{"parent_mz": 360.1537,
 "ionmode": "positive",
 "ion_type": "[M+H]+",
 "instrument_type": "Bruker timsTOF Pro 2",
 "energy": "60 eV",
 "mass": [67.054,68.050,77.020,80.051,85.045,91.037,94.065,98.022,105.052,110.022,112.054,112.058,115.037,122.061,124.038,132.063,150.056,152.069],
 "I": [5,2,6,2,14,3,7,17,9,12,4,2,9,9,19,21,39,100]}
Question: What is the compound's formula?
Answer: C16H20F3N3O3
Question: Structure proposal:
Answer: CC(=O)N1CC(NC(=O)c2coc(CC3CC3)n2)CCC1C(F)(F)F
Question: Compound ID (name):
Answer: N-[1-acetyl-6-(trifluoromethyl)piperidin-3-yl]-2-(cyclopropylmethyl)-1,3-oxazole-4-carboxamide
